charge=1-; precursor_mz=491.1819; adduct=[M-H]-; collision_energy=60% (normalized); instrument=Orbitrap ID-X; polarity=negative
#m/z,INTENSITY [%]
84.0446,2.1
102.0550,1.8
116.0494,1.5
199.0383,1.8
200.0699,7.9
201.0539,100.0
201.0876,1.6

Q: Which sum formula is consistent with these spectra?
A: C27H28N2O7
Q: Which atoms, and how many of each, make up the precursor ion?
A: C27H27N2O7-
Q: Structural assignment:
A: O=C(O)CCCNC(=O)C(Cc1ccccc1)NC(=O)COc1ccc2c3c(c(=O)oc2c1)CCC3
